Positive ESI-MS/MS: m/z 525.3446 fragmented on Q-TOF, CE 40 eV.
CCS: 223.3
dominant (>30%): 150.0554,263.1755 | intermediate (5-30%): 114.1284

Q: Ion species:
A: [2M+H]+
Q: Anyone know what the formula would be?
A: C15H22N2O2
Q: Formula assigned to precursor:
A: C30H45N4O4+
Q: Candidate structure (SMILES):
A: Cc1cc(C)c(C(=O)N2CCCCCCC2)c(=O)[nH]1
